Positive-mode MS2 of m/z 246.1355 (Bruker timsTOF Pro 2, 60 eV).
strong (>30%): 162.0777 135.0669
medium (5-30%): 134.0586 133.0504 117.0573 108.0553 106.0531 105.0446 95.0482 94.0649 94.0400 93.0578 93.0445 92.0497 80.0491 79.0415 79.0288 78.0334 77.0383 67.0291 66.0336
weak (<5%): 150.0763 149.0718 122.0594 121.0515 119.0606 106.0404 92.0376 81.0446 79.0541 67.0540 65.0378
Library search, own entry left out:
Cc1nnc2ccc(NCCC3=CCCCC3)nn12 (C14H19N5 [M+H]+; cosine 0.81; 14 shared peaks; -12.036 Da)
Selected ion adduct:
[M+H]+
Possible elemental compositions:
C12H15N5O (+2.3 ppm), C10H20N3O2P (-4.4 ppm), C11H20ClN3O (-5.2 ppm), C6H17F2N5O3 (-7.0 ppm); 8 CHNOPSFCl formulas within 10 ppm
Write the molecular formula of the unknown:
C12H15N5O
Fragmentation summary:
162.0777 C7H8N5+; 135.0669 C6H7N4+; 95.0482 C6H7O+; 94.0649 C6H8N+; 93.0578 C6H7N+; 79.0415 C5H5N+; 77.0383 C6H5+; 66.0336 C4H4N+
Which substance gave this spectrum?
5-{2-methyl-[1,2,4]triazolo[1,5-b]pyridazin-6-yl}-5-azaspiro[2.4]heptan-7-ol
SMILES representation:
Cc1nc2ccc(N3CC(O)C4(CC4)C3)nn2n1
